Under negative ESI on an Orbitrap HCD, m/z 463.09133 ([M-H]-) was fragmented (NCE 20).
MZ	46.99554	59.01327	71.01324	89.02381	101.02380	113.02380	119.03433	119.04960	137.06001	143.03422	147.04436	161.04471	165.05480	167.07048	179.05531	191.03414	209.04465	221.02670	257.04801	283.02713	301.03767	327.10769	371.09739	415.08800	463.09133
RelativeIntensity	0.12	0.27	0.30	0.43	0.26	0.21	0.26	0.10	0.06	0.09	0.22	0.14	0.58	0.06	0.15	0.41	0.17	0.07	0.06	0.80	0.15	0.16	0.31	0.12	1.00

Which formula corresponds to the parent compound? C18H24O12S
Substructures: carboxylic acid; alcohol; thioether; glycoside
Report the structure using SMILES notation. CSC(=O)OCC1=CC(O)C2C(C(=O)O)=COC(OC3OC(CO)C(O)C(O)C3O)C12
What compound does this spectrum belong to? paederosidic acid
